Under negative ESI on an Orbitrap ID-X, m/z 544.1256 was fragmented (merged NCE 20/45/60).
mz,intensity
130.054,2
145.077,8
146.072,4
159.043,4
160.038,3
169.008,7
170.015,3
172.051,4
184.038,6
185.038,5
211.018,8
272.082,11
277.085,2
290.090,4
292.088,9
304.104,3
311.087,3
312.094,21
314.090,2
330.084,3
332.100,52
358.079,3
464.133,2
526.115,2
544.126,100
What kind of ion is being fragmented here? [M-H]-. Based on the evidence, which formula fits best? C25H22F3N5O4S. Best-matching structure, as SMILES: Cc1c(-c2ccnn2C)cc(C(=O)NCc2ccc(S(C)(=O)=O)cn2)c(=O)n1-c1cccc(C(F)(F)F)c1.
